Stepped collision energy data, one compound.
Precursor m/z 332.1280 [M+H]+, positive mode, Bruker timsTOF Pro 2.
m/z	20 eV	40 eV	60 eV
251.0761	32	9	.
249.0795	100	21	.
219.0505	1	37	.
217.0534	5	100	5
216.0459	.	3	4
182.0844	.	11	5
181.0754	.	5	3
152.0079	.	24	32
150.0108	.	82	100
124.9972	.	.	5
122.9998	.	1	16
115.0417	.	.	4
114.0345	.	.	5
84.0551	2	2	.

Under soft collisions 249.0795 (C13H14ClN2O+) leads; under hard collisions 150.0108 (C8H5ClN+) leads.
fragments	249.0795 C13H14ClN2O+, 217.0534 C12H10ClN2+, 182.0844 C12H10N2+, 150.0108 C8H5ClN+, 122.9998 C7H4Cl+
formula	C16H18ClN5O
smiles	COC1CC(c2nncn2C)N(Cc2ccc(Cl)cc2C#N)C1
